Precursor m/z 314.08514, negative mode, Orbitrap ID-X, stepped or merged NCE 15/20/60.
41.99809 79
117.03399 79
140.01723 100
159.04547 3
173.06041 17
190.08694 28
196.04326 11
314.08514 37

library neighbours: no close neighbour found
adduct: [M-H]-
candidate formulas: C9H21N3O5S2 (+0.5 ppm), C12H24Cl2NO2P (+0.8 ppm), C17H17NO3S (-1.6 ppm), C11H16F3NO6 (-1.8 ppm), C9H19ClFN5O2S (-2.5 ppm); 24 CHNOPSFCl formulas within 5 ppm
formula: C17H17NO3S
smiles: O=C(Cc1cccs1)NCCC(O)c1cc2ccccc2o1
